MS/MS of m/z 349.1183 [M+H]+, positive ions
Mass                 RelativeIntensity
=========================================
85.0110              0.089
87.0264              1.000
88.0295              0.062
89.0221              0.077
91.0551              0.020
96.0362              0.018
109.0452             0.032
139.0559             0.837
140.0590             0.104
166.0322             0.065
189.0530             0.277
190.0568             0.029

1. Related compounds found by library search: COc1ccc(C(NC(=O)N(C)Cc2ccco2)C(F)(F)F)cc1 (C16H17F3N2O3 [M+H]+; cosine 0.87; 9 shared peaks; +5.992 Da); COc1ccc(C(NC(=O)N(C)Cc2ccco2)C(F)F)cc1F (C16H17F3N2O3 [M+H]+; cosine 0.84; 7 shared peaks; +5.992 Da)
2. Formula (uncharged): C15H19F3N2O2S
3. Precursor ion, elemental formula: C15H20F3N2O2S+
4. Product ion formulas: 189.0530 C9H8F3O+, 87.0264 C4H7S+, 85.0110 C4H5S+
5. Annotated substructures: methoxy, urea, thioether, benzene ring, trifluoromethyl
6. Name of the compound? 3-methyl-3-(thiolan-3-yl)-1-[2,2,2-trifluoro-1-(4-methoxyphenyl)ethyl]urea
7. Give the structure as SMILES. COc1ccc(C(NC(=O)N(C)C2CCSC2)C(F)(F)F)cc1
8. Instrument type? Bruker timsTOF Pro 2
9. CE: 60 eV
10. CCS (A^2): 177.4
